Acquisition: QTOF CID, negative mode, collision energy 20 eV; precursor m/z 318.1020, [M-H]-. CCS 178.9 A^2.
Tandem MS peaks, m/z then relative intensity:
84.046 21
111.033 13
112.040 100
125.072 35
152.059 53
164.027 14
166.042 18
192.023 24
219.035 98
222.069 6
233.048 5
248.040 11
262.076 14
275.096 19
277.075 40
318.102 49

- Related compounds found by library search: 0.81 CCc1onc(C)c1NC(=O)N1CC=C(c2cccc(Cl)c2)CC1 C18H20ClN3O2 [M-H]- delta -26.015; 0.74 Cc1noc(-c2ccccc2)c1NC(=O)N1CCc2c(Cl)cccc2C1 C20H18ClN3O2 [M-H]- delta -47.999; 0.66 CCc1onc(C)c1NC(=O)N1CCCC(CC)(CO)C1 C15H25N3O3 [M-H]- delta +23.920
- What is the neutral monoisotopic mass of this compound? 319.1088
- Which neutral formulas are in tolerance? C16H18ClN3O2 (+1.6 ppm), C13H22Cl2F3N (+3.6 ppm), C15H23Cl2NO2 (-4.1 ppm), C19H14FN3O (-8.8 ppm); 54 CHNOPSFCl formulas within 10 ppm
- Composition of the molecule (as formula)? C16H18ClN3O2
- Give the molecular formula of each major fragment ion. 277.075 C14H14ClN2O2-; 192.023 C10H7ClNO-; 125.072 C6H9N2O-
- Degree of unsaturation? 9
- What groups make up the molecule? urea; benzene ring; aryl chloride
- Structure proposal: CCc1onc(C)c1NC(=O)N1CCc2cc(Cl)ccc2C1
